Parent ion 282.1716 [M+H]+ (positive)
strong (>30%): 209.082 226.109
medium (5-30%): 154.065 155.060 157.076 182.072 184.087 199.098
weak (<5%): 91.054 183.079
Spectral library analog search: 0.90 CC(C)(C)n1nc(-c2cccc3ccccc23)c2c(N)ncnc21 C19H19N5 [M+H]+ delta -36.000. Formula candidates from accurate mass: C16H19N5 (+1.0 ppm), C13H28FNS2 (-1.4 ppm), C12H24FNO5 (+1.7 ppm), C13H20FN5O (-3.1 ppm), C8H23N7O2S (+3.3 ppm). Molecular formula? C16H19N5. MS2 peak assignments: 226.109 C12H12N5+; 209.082 C12H9N4+. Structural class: Azoles / Pyrazoles. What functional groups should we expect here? benzene ring; pyrazole; pyrimidine. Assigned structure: c1cc(-c2nn(C(C)(C)C)c3ncnc(N)c23)ccc1C. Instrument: Orbitrap ID-X. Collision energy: 60% (normalized).
